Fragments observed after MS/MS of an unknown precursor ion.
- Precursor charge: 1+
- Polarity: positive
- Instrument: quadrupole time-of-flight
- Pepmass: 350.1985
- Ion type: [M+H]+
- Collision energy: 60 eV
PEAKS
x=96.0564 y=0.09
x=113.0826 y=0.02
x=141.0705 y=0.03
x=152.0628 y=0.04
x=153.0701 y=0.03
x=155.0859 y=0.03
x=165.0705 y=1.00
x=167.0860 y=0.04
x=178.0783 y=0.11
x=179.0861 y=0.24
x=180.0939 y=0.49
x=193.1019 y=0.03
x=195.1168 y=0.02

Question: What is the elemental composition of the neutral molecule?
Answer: C20H23N5O
Question: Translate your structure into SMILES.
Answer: n1[nH]c(CNC(=O)NC(c2ccccc2C)c2ccccc2C)nc1C
